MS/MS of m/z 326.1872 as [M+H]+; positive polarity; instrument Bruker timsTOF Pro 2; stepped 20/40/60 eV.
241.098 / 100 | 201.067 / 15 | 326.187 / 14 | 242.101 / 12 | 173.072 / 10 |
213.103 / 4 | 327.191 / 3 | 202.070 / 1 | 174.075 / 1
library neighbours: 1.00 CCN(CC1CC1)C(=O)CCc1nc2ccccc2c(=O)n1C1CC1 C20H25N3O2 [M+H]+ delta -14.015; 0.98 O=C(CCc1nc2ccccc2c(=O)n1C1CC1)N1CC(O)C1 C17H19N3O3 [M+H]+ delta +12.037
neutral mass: 325.1790
candidate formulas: C13H29Cl2N5 (-0.2 ppm), C19H23N3O2 (+2.8 ppm), C15H29ClFNO3 (-6.4 ppm), C12H28FN5S2 (+8.9 ppm), C13H28ClN3O4 (+9.5 ppm); 27 CHNOPSFCl formulas within 10 ppm
formula: C19H23N3O2
precursor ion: C19H24N3O2+
fragments: 241.098 C14H13N2O2+; 201.067 C11H9N2O2+; 173.072 C10H9N2O+
smiles: CC1(C)CCN1C(=O)CCc1nc2ccccc2c(=O)n1C1CC1
name: 3-cyclopropyl-2-[3-(2,2-dimethylazetidin-1-yl)-3-oxopropyl]-3,4-dihydroquinazolin-4-one
